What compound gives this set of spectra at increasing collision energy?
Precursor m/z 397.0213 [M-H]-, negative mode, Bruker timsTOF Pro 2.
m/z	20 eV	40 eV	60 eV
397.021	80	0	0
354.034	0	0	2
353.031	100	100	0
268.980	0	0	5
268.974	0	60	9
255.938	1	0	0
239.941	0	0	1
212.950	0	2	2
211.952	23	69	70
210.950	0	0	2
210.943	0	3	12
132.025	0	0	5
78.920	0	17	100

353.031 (C15H15BrFN2O2-) is most intense at low collision energy but is overtaken by 78.920 (Br-) at high collision energy.
1. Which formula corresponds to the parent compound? C16H16BrFN2O4
2. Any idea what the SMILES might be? O=C(O)CN(C(=O)c1cc2c(F)cc(Br)cc2[nH]1)C1CCOCC1
